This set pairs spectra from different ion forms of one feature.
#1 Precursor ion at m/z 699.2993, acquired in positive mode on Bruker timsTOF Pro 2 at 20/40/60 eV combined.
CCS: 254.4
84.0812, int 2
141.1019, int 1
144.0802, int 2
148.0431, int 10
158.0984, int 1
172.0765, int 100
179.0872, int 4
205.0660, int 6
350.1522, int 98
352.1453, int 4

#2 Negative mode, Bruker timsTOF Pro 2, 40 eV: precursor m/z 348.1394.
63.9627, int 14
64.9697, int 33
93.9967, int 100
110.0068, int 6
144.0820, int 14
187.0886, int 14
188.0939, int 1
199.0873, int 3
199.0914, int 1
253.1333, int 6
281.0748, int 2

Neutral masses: 349.1460 from 699.2993 as [2M+H]+; 349.1467 from 348.1394 as [M-H]-.
{"formula": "C17H23N3O3S", "fragments": "from the [M-H]- precursor, 187.0886 C11H11N2O-; 144.0820 C10H10N-; 93.9967 CH4NO2S-; 64.9697 HO2S-; 63.9627 O2S-", "smiles": "CNS(=O)(=O)C1CCN(C(=O)c2cc3c(C)cc(C)cc3[nH]2)CC1", "name": "1-(4,6-dimethyl-1H-indole-2-carbonyl)-N-methylpiperidine-4-sulfonamide"}
